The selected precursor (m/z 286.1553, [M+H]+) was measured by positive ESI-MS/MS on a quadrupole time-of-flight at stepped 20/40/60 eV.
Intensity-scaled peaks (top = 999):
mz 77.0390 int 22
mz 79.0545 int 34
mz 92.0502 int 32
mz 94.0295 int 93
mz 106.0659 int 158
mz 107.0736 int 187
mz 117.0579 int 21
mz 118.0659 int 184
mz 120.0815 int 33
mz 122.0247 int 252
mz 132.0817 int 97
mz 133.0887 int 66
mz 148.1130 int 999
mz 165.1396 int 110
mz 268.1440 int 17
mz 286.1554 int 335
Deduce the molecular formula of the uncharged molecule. C16H19N3O2. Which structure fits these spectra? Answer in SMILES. Cc1cccnc1C(NC(=O)c1ccc(O)nc1)C(C)C.
